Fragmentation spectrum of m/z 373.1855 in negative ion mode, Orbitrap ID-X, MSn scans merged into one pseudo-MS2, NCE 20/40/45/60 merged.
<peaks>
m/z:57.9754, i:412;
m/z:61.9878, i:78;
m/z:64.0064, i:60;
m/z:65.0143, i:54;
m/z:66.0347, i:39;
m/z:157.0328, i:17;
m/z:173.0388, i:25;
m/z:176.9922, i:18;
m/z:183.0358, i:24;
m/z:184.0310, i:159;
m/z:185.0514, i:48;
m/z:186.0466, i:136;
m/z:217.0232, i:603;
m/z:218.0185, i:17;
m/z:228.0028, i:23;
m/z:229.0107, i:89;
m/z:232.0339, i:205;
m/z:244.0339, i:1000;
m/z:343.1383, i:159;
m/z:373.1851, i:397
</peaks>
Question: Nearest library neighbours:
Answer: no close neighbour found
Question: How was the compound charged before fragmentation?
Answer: [M-H]-
Question: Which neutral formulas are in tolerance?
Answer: C15H22N10O2 (+0.2 ppm), C12H31N4O7P (-0.7 ppm), C20H27FN4S (-3.4 ppm), C21H33Cl2F (-4.2 ppm), C12H28F2N6O3S (+4.3 ppm); 32 CHNOPSFCl formulas within 5 ppm
Question: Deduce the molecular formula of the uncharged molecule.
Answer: C20H27FN4S
Question: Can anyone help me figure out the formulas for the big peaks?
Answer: 244.0339 C12H7FN3S-; 232.0339 C11H7FN3S-; 217.0232 C11H6FN2S-
Question: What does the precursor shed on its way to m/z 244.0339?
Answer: C8H19N
Question: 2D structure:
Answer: CCN(CC)CCCC(C)Nc1c(C#N)c(SC)nc2ccc(F)cc12
Question: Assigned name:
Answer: 4-))4-(Diethylamino)-1-methylbutyl(amino-6-fluoro-2-(methylsulfanyl)-3-quinolinecarbonitrile
